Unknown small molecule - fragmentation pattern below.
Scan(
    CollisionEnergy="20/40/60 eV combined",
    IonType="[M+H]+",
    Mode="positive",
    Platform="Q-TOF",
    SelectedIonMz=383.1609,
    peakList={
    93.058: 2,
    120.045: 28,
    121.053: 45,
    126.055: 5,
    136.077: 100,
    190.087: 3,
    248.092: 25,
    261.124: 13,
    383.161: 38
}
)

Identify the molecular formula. C21H22N2O5
Annotated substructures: amide, lactam, phenol, methoxy, benzene ring
Any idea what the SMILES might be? COc1ccccc1N1CC(C(=O)N2CCOc3cc(O)ccc3C2)CC1=O
